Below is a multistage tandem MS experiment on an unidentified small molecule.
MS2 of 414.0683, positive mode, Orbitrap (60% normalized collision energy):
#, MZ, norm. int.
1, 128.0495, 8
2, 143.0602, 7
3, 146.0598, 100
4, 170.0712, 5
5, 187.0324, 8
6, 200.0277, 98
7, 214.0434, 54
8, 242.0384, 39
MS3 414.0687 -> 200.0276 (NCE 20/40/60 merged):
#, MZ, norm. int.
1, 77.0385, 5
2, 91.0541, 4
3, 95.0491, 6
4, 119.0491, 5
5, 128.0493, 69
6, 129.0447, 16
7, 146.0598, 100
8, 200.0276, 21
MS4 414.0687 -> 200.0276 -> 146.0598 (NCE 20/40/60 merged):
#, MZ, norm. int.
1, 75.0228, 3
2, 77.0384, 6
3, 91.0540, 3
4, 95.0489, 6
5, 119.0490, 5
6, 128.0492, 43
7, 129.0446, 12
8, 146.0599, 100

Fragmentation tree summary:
C18H16N5O3S2+ -(C8H10N2O3S)-> C10H6N3S+
adduct: [M+H]+
formula: C18H15N5O3S2
smiles: NS(=O)(=O)c1ccc(NC(=O)CSc2nnc3ccc4ccccc4n23)cc1
